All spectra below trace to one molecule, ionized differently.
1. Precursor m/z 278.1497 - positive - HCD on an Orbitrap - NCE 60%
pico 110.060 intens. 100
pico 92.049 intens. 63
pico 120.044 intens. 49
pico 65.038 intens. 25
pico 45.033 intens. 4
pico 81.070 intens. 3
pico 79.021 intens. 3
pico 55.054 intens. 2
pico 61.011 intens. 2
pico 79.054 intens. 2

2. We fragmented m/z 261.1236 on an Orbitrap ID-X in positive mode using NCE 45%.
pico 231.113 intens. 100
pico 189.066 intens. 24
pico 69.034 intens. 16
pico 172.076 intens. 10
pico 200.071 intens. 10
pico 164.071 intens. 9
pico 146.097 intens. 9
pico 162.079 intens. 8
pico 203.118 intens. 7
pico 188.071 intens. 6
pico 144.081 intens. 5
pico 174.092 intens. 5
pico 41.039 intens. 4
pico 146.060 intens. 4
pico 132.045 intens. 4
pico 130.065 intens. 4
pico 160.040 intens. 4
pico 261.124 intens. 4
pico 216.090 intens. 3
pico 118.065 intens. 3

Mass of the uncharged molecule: 260.1159 from 278.1497 as [M+NH4]+, 260.1163 from 261.1236 as [M+H]+.
Which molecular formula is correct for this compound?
C14H16N2O3
Determine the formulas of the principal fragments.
from the [M+NH4]+ precursor, 120.044 C7H6NO+, 92.049 C6H6N+, 65.038 C5H5+, 45.033 C2H5O+
SMILES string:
CN1Cc2c(NC(=O)C3(C)COC3)cccc2C1=O
